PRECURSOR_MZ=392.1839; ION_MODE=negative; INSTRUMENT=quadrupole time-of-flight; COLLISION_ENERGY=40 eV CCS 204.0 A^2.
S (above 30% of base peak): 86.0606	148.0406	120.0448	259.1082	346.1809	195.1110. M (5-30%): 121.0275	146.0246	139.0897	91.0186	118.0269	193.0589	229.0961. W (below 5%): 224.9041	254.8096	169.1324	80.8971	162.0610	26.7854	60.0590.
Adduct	[M+HCOO]-
Formula	C18H25N3O4
Smiles	CC(C)C(=O)N1CCC(NC(=O)NCc2ccc3c(c2)OCO3)CC1
